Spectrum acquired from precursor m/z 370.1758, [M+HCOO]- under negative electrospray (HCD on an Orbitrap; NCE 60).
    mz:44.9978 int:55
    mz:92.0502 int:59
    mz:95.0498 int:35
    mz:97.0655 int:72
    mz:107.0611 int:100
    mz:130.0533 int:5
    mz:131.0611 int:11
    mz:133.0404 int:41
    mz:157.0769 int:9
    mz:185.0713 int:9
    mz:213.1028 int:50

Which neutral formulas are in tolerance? C12H28FN5S2 (+1.8 ppm), C13H28ClN3O4 (+2.3 ppm), C19H23N3O2 (-4.4 ppm); 15 CHNOPSFCl formulas within 5 ppm
Q: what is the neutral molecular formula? C19H23N3O2
For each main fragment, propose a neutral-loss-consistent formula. 107.0611 C6H7N2-, 97.0655 C6H9O-, 92.0502 C6H6N-
Count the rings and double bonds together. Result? 10
SMILES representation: Nc1ccccc1NC(=O)CCCCCC(=O)Nc1ccccc1
